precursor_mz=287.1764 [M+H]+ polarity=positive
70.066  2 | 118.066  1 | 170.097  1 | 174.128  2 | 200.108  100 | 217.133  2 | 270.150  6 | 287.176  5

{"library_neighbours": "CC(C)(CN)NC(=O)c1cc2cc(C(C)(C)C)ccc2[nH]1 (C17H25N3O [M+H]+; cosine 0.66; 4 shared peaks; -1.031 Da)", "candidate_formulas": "C14H23FN2O3 (-0.5 ppm), C15H27O3P (-2.3 ppm), C17H22N2O2 (+3.5 ppm); 17 CHNOPSFCl formulas within 10 ppm", "formula": "C17H22N2O2", "smiles": "CC(C)(C)c1ccc2[nH]c(C(=O)NC(C=C)CO)cc2c1", "name": "5-tert-butyl-N-[(2R)-1-hydroxybut-3-en-2-yl]-1H-indole-2-carboxamide", "instrument": "Bruker timsTOF Pro 2", "collision_energy": "20 eV"}
